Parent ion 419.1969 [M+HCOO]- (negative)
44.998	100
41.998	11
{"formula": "C16H30N4O4S", "diagnostic_ions": "41.998 = cyanate", "smiles": "NCCOCCOCCNC(=O)CCCCC1SCC2NC(=O)NC21", "instrument": "Orbitrap ID-X", "collision_energy": "NCE 60%"}
